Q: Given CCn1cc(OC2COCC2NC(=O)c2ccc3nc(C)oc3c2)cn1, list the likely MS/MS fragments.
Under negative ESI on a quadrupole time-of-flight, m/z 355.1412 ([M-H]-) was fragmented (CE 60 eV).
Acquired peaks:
x=82.018 y=33 "C3H2N2O-"
x=82.029 y=6 "C4H4NO-"
x=111.056 y=15 "C5H7N2O-"
x=131.036 y=8
x=132.046 y=100 "C8H6NO-"
x=160.042 y=8 "C9H6NO2-"
x=169.040 y=5 "C10H5N2O-"
x=213.065 y=4 "C12H9N2O2-"
Collision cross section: 185.6
